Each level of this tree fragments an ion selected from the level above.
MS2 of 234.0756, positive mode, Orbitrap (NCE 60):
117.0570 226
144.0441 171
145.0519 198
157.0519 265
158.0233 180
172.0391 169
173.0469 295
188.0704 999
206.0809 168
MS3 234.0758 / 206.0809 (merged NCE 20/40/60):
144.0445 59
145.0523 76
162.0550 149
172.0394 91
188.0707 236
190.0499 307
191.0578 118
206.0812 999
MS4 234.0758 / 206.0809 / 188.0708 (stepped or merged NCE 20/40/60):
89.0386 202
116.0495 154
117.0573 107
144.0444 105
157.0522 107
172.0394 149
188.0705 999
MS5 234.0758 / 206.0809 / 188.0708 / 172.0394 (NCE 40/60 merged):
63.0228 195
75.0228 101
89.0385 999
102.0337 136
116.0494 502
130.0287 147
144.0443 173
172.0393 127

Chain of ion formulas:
C12H12NO4+, minus CO gives C11H12NO3+, minus H2O gives C11H10NO2+, minus CH4 gives C10H6NO2+
Adduct: [M+H]+
Formula: C12H11NO4
Smiles: COc1cc2ccc(C(=O)O)nc2cc1OC
